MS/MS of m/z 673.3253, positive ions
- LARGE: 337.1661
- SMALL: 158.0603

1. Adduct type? [2M+H]+
2. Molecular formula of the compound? C19H20N4O2
3. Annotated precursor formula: C38H41N8O4+
4. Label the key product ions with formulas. 337.1661 C19H21N4O2+
5. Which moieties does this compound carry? amide; benzene ring; indole; pyrrolidine
6. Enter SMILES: Cn1ccc2c(C(=O)N3CCCC3c3noc(C4CC4)n3)cccc21
7. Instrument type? Bruker timsTOF Pro 2
8. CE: 20 eV
9. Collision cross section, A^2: 253.3
